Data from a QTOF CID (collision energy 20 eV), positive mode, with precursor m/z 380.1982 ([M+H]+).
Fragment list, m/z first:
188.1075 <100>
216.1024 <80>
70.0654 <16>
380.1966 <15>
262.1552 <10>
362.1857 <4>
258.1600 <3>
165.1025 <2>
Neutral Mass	379.1896
Precursor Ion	C22H26N3O3+
Fragments	362.1857 C22H24N3O2+; 262.1552 C14H20N3O2+; 216.1024 C13H14NO2+; 188.1075 C12H14NO+; 70.0654 C4H8N+
Neutral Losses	H2O (water) to 362.1857
Diagnostic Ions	70.0654 = pyrrolinium (proline/pyrrolidine immonium)
Formula	C22H25N3O3
Rdbe	12
Groups	amide, benzene ring, pyrrolidine
Smiles	O=C(NCCNC(=O)C1CCCN1C(=O)Cc1ccccc1)c1ccccc1
Name	N-(2-{[1-(2-phenylacetyl)pyrrolidin-2-yl]formamido}ethyl)benzamide
